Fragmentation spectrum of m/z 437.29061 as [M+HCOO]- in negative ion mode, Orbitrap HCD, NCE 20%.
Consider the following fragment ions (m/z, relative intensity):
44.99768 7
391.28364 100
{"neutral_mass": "392.2927", "formula": "C24H40O4", "fragments": "391.28364 C24H39O4-; 44.99768 CHO2-", "class": "Steroids and steroid derivatives / Bile acids, alcohols and derivatives", "np_class": "Terpenoids > Steroids", "smiles": "CC(CCC(=O)O)C1CCC2C3C(O)CC4CC(O)CCC4(C)C3CCC12C"}
